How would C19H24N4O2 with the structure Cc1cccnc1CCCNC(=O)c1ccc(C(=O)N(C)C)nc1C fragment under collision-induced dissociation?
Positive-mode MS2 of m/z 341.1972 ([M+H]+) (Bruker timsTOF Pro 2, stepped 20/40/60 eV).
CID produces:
strong (>30%): 134.0970 191.0821 341.1979
medium (5-30%): 92.0500 94.0656 106.0655 120.0449 122.0604 163.0873 177.1027
weak (<5%): 72.0444 77.0387 79.0545 148.0397 148.0630 268.1452
CCS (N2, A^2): 192.2
